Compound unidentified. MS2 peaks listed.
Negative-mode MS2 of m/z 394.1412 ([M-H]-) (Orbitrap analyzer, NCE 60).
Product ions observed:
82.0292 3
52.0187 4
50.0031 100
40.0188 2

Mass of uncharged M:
395.1481
Which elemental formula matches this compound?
C21H21N3O5
SMILES:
COc1cc(NC(=O)c2nn(-c3ccc(C)cc3)c(=O)cc2OC)cc(OC)c1
